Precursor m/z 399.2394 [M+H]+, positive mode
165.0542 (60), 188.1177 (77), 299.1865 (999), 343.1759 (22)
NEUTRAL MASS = 398.2318
FORMULA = C22H30N4O3
PRECURSOR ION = C22H31N4O3+
FRAGMENTS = 299.1865 C17H23N4O+, 188.1177 C11H14N3+, 165.0542 C9H9O3+
SMILES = CC(C)(C)OC(=O)N1CCCC(C(=O)N2CCC(n3cnc4ccccc43)C2)C1
INSTRUMENT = Orbitrap ID-X
COLLISION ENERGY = 30% (normalized)
